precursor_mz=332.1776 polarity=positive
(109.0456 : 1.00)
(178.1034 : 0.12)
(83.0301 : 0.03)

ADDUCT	[M+H]+
CANDIDATE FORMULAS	C18H22FN3O2 (+2.2 ppm), C10H26FN5O4S (+4.1 ppm), C21H21N3O (+5.6 ppm), C16H21F4N3 (+9.6 ppm); 36 CHNOPSFCl formulas within 10 ppm
FORMULA	C18H22FN3O2
NAME	N-[(3-ethyl-1,2-oxazol-5-yl)methyl]-1-[(4-fluorophenyl)methyl]pyrrolidine-2-carboxamide
SMILES	c1cc(F)ccc1CN1CCCC1C(=O)NCc1cc(CC)no1
INSTRUMENT	Bruker timsTOF Pro 2
COLLISION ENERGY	40 eV
CCS	180.7
